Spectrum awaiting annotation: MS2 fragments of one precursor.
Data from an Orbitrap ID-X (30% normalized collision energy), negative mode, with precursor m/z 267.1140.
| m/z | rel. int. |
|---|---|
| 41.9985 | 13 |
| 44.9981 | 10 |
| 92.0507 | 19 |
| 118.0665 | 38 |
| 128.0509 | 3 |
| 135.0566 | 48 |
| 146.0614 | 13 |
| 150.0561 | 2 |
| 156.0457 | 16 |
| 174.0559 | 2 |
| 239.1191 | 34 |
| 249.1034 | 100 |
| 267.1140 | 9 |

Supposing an [M-H]- ion, M works out to 267.1140 + 1.0073 = 268.1213 Da.
We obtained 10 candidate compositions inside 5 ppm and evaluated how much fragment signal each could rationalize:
C7H18FN6O2P 0.0 ppm, 84%
C16H16N2O2 +0.4 ppm, 100%
C8H18ClFN6O -0.7 ppm, 62%
The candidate C16H16N2O2 wins on explained fragment intensity; error +0.4 ppm, RDBE 10.
Given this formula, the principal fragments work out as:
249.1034 C16H13N2O-, loss of water (H2O)
239.1191 C15H15N2O-, loss of carbon monoxide (CO)
135.0566 C7H7N2O-, loss of C9H8O
118.0665 C8H8N-, loss of C8H7NO2
92.0507 C6H6N-, loss of C10H9NO2
Parts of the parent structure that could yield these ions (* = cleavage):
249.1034 *C1Cc2ccccc2C1NC(=O)c1ccc(C)nc1
239.1191 *Cc1ccccc1C(*)NC(=O)c1ccc(C)nc1
135.0566 *NC(=O)c1ccc(C)nc1
92.0507 *c1ccc(C)nc1
Structure: Cc1ccc(C(=O)NC2c3ccccc3CC2O)cn1 (C16H16N2O2).
